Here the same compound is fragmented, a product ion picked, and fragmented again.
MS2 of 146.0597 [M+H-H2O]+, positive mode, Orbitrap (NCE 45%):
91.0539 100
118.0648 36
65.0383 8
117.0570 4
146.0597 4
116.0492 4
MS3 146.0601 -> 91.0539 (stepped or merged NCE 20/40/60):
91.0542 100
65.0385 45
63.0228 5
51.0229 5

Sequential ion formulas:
C9H8NO+ -(C2HNO)-> C7H7+
Formula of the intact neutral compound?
C9H9NO2
Propose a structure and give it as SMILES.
c1cc2c(c(C(=O)O)c1)NCC2
